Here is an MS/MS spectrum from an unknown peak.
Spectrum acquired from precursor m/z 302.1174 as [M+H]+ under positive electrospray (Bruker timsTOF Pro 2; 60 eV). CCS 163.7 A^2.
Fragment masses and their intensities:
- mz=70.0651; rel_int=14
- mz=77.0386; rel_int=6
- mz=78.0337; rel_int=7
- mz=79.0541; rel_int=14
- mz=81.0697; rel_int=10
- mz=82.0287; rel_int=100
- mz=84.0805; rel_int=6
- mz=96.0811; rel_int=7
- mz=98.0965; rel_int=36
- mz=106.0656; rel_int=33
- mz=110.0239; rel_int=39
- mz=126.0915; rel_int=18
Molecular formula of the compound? C12H19N3O4S
Name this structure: N-{[1-(3-methyl-1,2-oxazole-5-carbonyl)piperidin-2-yl]methyl}methanesulfonamide
Structure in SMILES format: Cc1cc(C(=O)N2CCCCC2CNS(C)(=O)=O)on1
